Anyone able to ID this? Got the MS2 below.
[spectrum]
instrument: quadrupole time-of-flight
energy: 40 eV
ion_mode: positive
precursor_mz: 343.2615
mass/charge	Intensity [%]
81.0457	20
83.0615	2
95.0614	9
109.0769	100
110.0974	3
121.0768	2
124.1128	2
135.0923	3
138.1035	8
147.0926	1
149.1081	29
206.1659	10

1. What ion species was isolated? [M+H]+
2. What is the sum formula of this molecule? C19H30N6
3. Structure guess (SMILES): CCn1cc(CNCC2CCCN(C3CC3)C2c2ccnn2C)cn1
